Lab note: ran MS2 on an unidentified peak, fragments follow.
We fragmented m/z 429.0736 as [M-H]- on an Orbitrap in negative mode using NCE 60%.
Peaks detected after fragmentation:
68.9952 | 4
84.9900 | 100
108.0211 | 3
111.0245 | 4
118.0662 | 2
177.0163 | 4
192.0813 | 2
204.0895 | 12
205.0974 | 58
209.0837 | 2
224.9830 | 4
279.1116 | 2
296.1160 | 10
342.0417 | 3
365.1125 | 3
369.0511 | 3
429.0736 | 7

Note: [M-H]- assumed; M = 429.0736 + 1.0073 = 430.0809 Da.
Accurate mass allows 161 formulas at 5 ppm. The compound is C18H17F3N2O5S (-0.4 ppm, 10 rings plus double bonds).
Fragment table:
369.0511 C16H12F3N2O3S-, loss of C2H4O2
342.0417 C15H11F3NO3S-, loss of C3H5NO2
205.0974 C11H13N2O2-, loss of C7H3F3O3S
111.0245 C9H3-, loss of C9H13F3N2O5S
84.9900 CF3O-, loss of C17H16N2O4S
68.9952 CF3-, loss of C17H16N2O5S
Structural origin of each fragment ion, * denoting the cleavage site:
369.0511 *N1CCc2ccc(NS(=O)(=O)c3ccc(OC(F)(F)F)cc3)cc2C1
205.0974 *Nc1ccc2c(c1)CN(C(=O)OC)CC2
84.9900 *OC(F)(F)F
68.9952 *C(F)(F)F
Compound: COC(=O)N1CCc2ccc(NS(=O)(=O)c3ccc(OC(F)(F)F)cc3)cc2C1; Formula: C18H17F3N2O5S
